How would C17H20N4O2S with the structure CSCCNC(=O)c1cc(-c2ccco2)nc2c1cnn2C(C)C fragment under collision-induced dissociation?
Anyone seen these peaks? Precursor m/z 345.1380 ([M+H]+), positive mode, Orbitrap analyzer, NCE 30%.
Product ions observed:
**above 30% of base peak** 75.026	303.091
**5-30%** 212.046	254.092	255.088	345.137
**below 5%** 226.097	229.072	297.135
